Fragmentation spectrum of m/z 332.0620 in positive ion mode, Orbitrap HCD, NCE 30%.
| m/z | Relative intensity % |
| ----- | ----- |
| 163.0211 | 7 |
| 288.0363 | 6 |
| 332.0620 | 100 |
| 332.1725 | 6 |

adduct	[M+H]+
neutral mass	331.0546
candidate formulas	C16H14ClN3OS (+0.3 ppm), C8H16Cl2FN7S (-0.5 ppm), C13H15ClFN3O2S (-3.1 ppm); 39 CHNOPSFCl formulas within 5 ppm
formula	C16H14ClN3OS
precursor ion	C16H15ClN3OS+
smiles	Clc1ccc(-c2csc3ncnc(N4CCOCC4)c23)cc1
